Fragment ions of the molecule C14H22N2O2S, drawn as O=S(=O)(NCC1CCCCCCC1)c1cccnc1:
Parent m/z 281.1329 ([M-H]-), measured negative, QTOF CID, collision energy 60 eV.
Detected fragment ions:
Big peaks [over 30%] | 78.036
Mid-size peaks [5 to 30%] | 63.963, 141.997
Small peaks [up to 5%] | 64.971, 94.030
Ion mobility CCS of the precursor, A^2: 170.4
